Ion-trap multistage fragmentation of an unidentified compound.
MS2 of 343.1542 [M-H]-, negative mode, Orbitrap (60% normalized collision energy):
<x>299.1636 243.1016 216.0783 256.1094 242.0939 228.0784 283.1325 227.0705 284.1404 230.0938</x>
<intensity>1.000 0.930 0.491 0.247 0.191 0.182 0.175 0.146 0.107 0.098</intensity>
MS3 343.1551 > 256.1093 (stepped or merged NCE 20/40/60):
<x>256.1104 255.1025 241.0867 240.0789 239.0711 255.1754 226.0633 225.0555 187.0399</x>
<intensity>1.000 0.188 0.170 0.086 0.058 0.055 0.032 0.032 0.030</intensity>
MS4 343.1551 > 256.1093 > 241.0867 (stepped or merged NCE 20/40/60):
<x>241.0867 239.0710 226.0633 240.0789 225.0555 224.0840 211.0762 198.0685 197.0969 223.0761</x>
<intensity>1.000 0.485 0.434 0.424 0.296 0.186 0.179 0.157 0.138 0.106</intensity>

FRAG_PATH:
C20H23O5- -(C4H7O2)-> C16H16O3- -(CH3)-> C15H13O3-
formula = C20H24O5
class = Prenol lipids / Terpene lactones
name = Galdosol
smiles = CC(C)c1cc2c(c(O)c1O)C13CCCC(C)(C)C1C(OC3=O)C2=O
